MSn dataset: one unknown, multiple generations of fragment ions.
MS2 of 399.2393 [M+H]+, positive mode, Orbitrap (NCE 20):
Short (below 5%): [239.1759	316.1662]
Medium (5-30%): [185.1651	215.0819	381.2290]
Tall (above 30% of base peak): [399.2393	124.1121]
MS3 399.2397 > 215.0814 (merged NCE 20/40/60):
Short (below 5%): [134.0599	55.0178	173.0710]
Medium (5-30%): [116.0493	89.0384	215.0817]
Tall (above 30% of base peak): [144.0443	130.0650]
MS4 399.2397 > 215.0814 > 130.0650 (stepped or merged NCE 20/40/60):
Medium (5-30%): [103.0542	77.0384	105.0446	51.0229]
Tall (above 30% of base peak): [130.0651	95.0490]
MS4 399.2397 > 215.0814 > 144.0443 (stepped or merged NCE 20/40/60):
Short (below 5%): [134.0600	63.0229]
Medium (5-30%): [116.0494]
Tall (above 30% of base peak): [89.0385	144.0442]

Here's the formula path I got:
C22H31N4O3+ -(C10H20N2O)-> C12H11N2O2+ -(C3H5NO)-> C9H6NO+
1. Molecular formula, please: C22H30N4O3
2. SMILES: CC1(O)CCN(C2CCN(C(=O)CCNC(=O)c3cc4ccccc4[nH]3)CC2)C1
